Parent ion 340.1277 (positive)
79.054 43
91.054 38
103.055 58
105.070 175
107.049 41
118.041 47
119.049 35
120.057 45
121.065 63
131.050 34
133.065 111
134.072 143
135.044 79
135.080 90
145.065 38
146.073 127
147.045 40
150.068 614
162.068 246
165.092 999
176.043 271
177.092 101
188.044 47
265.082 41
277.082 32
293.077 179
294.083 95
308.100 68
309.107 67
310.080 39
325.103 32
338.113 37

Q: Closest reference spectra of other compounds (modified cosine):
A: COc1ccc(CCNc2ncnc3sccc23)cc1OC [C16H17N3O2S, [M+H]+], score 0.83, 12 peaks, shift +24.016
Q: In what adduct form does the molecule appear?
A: [M+H]+
Q: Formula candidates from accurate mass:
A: C16H16F3N3O2 (+2.8 ppm), C18H17N3O4 (-4.4 ppm), C18H23ClFNS (-5.8 ppm), C13H25NO5S2 (+8.9 ppm), C17H22ClNO4 (-9.8 ppm); 64 CHNOPSFCl formulas within 10 ppm
Q: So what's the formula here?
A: C16H16F3N3O2
Q: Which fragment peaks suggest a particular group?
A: 121.065 = methoxybenzyl
Q: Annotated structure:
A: O(C)c1cc2c(cc1OC)CCN(c1nccc(C(F)(F)F)n1)C2
Q: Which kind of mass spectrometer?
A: Bruker timsTOF Pro 2
Q: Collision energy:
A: 40 eV
Q: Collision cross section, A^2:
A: 179.6
